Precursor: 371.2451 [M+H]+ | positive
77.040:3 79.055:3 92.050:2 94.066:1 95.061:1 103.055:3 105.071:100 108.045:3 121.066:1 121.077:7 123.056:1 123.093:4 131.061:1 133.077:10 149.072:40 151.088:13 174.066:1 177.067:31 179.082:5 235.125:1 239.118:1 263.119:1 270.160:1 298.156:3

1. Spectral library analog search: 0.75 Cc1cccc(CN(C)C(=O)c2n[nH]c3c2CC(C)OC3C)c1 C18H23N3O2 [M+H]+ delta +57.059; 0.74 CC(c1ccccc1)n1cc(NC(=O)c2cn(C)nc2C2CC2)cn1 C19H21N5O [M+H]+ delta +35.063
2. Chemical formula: C21H30N4O2
3. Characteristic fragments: 77.040 = phenyl
4. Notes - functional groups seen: amide, tertiary amine, benzene ring, pyrazole
5. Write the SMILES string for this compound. CC(C)N(C)Cc1cccc(CNC(=O)c2cn(C)nc2C2CCOC2)c1
6. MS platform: Bruker timsTOF Pro 2
7. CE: 40 eV
8. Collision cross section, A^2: 185.6
